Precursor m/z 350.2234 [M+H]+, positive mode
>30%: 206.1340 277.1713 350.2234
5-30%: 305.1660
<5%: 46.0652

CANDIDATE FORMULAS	C9H26F3N9O2 (-0.1 ppm), C14H29ClFN7 (+1.2 ppm), C19H28FN3O2 (-1.2 ppm), C20H32NO2P (-2.7 ppm), C12H28FN9S (-3.2 ppm); 11 CHNOPSFCl formulas within 5 ppm
FORMULA	C19H28FN3O2
FRAGMENTS	305.1660 C17H22FN2O2+, 277.1713 C16H22FN2O+, 206.1340 C13H17FN+
RDBE	7
SMILES	CC(NC(=O)CN1CCC(Cc2cccc(F)c2)CC1)C(=O)N(C)C
INSTRUMENT	Orbitrap ID-X
COLLISION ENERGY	NCE 20%
